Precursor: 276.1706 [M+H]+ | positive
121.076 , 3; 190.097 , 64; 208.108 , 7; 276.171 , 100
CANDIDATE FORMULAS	C15H21N3O2 (-0.2 ppm), C8H21N9S (-2.7 ppm), C10H22ClN7 (+2.9 ppm), C12H22FN3O3 (-4.3 ppm), C10H21F4N3O (+4.5 ppm)
FORMULA	C15H21N3O2
FRAGMENTS	208.108 C10H14N3O2+, 190.097 C10H12N3O+, 121.076 C7H9N2+
SMILES	C1OCCN(C(=O)c2ccnc(C3CC3)n2)C1(C)CC
INSTRUMENT	Orbitrap ID-X
COLLISION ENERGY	NCE 20%
